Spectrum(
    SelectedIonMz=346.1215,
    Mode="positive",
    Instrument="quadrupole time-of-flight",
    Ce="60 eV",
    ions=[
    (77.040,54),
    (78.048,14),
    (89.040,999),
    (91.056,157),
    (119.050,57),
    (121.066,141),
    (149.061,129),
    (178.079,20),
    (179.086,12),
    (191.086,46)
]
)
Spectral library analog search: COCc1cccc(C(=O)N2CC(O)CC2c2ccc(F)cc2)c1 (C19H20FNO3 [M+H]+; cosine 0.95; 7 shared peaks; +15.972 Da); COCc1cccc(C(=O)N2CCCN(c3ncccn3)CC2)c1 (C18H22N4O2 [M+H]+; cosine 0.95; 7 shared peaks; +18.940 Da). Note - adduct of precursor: [M+H]+. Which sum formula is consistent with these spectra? C19H20ClNO3. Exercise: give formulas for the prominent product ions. 149.061 C9H9O2+, 121.066 C8H9O+, 119.050 C8H7O+, 91.056 C7H7+, 89.040 C7H5+, 77.040 C6H5+. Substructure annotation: amide; methoxy; benzene ring; morpholine; aryl chloride. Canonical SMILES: COCc1cccc(C(=O)N2CCOC(c3cccc(Cl)c3)C2)c1.
